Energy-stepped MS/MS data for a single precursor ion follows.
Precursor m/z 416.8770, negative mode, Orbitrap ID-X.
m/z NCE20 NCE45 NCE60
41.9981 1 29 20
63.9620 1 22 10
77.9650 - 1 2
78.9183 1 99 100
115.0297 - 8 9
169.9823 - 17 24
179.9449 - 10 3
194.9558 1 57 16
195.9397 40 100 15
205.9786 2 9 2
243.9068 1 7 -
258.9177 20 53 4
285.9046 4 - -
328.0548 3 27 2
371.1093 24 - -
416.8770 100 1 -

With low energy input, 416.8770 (C13H7BrClN2O3S2-) is the prominent product ion; with high energy input, 78.9183 (Br-) is.
{"adduct": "[M-H]-", "formula": "C13H8BrClN2O3S2", "smiles": "O=S(=O)(NC(=O)Cc1ccc(Cl)s1)c1cc(Br)cc(C#N)c1"}
